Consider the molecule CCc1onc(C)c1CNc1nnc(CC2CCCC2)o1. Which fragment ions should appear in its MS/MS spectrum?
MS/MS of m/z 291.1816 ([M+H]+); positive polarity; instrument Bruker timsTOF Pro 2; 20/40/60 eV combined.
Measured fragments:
68.050 ... 18% | 124.076 ... 100% | 151.087 ... 3% | 168.113 ... 44% | 291.182 ... 4%
CCS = 175.7
